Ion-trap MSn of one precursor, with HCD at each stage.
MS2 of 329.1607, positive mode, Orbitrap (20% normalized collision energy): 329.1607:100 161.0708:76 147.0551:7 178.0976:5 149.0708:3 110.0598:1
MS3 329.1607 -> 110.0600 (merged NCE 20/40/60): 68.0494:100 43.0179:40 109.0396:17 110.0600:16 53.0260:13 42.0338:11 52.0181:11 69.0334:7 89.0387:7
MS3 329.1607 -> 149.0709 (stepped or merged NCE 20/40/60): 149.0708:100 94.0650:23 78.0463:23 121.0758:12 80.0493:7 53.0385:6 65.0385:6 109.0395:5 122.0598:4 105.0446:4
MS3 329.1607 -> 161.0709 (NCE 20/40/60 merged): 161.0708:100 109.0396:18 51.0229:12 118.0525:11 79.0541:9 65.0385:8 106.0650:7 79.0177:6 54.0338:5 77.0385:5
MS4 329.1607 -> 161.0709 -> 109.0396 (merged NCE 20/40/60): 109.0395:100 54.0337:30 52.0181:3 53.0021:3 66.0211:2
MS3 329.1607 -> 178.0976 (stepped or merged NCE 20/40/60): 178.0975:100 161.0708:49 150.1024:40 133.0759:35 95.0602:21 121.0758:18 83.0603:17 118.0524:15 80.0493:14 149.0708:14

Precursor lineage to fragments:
C17H21N4O3+ -(C11H13N3O2)-> C6H8NO+
C17H21N4O3+ -(C9H12N2O2)-> C8H9N2O+
C17H21N4O3+ -(C8H12N2O2)-> C9H9N2O+ -(C4H4)-> C5H5N2O+
C17H21N4O3+ -(C8H9NO2)-> C9H12N3O+
ADDUCT: [M+H]+
FORMULA: C17H20N4O3
SMILES: Cc1noc(C)c1CCC(=O)NCc1ccc(-c2ccnn2C)o1
